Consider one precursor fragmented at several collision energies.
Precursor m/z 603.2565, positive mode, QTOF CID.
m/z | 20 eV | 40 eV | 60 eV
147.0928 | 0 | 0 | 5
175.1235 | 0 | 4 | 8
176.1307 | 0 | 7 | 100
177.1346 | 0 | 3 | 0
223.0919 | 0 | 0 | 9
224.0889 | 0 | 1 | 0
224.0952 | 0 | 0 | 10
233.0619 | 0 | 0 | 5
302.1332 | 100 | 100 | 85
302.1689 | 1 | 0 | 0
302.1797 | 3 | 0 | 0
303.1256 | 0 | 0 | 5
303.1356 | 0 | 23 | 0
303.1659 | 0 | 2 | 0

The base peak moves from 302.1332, C16H20N3OS+, at the lowest energy to 176.1307, C11H16N2+, at the highest.
Q: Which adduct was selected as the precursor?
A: [2M+H]+
Q: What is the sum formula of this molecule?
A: C16H19N3OS
Q: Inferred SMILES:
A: Cc1nc(C(=O)N2CCCCCC2c2ccncc2)cs1
